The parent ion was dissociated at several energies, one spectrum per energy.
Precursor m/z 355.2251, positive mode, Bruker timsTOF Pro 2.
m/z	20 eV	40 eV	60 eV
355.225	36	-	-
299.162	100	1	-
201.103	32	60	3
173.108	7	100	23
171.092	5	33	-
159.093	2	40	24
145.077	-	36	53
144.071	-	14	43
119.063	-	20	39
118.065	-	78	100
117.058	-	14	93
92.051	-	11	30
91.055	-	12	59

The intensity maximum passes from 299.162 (C15H19N6O+) at low energy to 118.065 (C8H8N+) at high energy.
Question: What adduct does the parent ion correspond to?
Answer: [M+H]+
Question: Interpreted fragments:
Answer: 299.162 C15H19N6O+; 201.103 C12H13N2O+; 173.108 C11H13N2+; 171.092 C11H11N2+; 159.093 C10H11N2+; 145.077 C9H9N2+; 119.063 C7H7N2+; 118.065 C8H8N+
Question: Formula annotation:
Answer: C19H26N6O
Question: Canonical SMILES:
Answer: n1nn(C(C)(C)C)cc1CNC1CC(=O)N(C2CC2)C1c1cccnc1
